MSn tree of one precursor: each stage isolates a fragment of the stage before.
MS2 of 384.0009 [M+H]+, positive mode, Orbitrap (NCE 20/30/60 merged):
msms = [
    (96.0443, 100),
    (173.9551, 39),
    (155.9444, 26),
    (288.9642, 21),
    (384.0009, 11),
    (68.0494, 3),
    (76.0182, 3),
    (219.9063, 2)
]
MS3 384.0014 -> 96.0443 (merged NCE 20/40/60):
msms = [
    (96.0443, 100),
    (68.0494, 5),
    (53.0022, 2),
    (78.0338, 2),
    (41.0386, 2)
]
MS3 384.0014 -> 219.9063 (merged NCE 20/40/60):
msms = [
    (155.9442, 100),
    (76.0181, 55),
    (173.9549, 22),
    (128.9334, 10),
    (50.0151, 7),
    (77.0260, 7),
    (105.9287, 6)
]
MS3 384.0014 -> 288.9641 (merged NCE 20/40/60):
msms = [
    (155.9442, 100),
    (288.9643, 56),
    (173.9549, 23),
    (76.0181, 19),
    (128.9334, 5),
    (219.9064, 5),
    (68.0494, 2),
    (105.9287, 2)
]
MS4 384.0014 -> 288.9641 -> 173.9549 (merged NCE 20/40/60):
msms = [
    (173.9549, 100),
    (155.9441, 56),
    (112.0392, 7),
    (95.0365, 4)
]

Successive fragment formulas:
C14H15BrN3O3S+ -(C9H9BrN2O2S)-> C5H6NO+
C14H15BrN3O3S+ -(C9H12N2O)-> C5H3BrNO2S+
C14H15BrN3O3S+ -(C5H5NO)-> C9H10BrN2O2S+
Which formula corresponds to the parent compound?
C14H14BrN3O3S
SMILES:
O=S(=O)(c1cncc(Br)c1)N1CCC(Oc2ccncc2)C1
Q: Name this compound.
3-bromo-5-{[3-(pyridin-4-yloxy)pyrrolidin-1-yl]sulfonyl}pyridine
